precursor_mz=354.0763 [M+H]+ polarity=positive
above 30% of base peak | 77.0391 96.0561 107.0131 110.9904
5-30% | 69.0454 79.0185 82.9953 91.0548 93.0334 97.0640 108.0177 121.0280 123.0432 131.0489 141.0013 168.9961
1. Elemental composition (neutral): C14H15N3O6S
2. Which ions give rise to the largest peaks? 168.9961 C7H5O3S+; 110.9904 C5H3OS+; 107.0131 C6H3O2+; 96.0561 C4H6N3+; 91.0548 C7H7+; 79.0185 C5H3O+; 77.0391 C6H5+; 69.0454 C3H5N2+
3. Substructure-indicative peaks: 77.0391 = phenyl
4. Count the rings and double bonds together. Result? 9
5. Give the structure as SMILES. Cn1ncc(NS(=O)(=O)c2cccc3c2OCCCO3)c1C(=O)O
6. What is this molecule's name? 4-(3,4-dihydro-2H-1,5-benzodioxepine-6-sulfonamido)-1-methyl-1H-pyrazole-5-carboxylic acid
7. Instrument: Bruker timsTOF Pro 2
8. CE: 60 eV
9. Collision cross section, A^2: 178.8
